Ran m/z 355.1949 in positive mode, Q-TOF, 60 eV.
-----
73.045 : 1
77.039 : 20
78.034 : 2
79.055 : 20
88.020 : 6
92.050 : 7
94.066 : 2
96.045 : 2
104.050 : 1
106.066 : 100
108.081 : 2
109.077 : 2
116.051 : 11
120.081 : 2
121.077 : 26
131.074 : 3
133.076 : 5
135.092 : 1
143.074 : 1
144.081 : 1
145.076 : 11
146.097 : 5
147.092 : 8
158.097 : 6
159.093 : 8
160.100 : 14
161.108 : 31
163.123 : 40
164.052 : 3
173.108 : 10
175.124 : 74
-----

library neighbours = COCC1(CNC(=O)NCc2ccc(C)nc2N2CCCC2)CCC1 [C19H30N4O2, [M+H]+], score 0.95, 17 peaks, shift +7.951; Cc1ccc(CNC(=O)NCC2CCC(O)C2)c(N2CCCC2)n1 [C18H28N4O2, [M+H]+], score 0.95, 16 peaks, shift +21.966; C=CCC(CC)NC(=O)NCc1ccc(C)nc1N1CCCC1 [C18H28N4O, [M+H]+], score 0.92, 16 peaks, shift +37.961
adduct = [M+H]+
neutral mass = 354.1867
formula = C17H24F2N4O2
precursor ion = C17H25F2N4O2+
smiles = O=C(NCc1ccc(C)nc1N1CCCC1)N1CCC(OC(F)F)C1
